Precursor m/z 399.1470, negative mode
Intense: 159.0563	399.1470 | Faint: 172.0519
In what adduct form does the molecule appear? [M-H]-
Deduce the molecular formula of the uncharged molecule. C23H20N4O3
Main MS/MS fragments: 159.0563 C9H7N2O-
Predicted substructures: amide; benzene ring; pyridine; pyrimidine
What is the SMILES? C(=O)(c1ccn(C)c(=O)c1)N(Cc1ccccc1)Cc1nc2ccccc2c(=O)[nH]1
Which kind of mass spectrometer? Bruker timsTOF Pro 2
Energy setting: stepped 20/40/60 eV
CCS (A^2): 201.2
